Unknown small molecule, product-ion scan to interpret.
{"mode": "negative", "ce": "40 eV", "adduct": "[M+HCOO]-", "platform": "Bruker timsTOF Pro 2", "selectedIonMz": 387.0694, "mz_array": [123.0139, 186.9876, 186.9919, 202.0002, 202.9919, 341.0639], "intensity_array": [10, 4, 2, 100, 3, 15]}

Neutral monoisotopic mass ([M+HCOO]-): 387.0694 - 44.9982 = 342.0712 Da
Mass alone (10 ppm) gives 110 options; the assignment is C14H18N2O4S2, error +1.2 ppm, RDBE 7.
Main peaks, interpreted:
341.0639 C14H17N2O4S2-, loss of formic acid from the adduct (CH2O2)
202.0002 C7H8NO2S2-, loss of C8H11NO4
Give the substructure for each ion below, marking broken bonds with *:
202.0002 *N(*)S(=O)(=O)c1ccc(SC)cc1
Verdict: CSc1ccc(S(=O)(=O)N2CC3(CC(O)CNC3=O)C2)cc1 (formula C14H18N2O4S2).
